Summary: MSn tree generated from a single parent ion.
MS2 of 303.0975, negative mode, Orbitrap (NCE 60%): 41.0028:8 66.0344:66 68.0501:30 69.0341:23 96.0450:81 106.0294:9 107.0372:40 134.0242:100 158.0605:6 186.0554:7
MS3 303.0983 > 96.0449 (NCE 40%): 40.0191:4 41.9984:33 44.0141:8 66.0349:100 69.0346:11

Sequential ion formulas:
C15H15N2O5- -(C10H9NO4)-> C5H6NO-
Question: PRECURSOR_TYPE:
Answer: [M-H]-
Question: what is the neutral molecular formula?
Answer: C15H16N2O5
Question: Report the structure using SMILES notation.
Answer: CCOc1ccc(NC(=O)CCc2ocnc2C(=O)O)cc1
